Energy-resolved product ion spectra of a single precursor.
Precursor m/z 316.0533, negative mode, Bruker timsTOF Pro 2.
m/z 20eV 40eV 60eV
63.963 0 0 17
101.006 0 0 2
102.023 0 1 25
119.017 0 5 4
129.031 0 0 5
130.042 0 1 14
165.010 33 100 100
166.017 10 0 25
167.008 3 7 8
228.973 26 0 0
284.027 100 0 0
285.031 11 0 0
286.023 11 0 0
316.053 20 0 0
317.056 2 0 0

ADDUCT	[M-H]-
FRAGMENTS	284.027 C11H11ClN3O2S-, 63.963 O2S-
FORMULA	C12H16ClN3O3S
SMILES	CCC(CS(=O)(=O)Nc1ccc(Cl)c2cn[nH]c12)OC
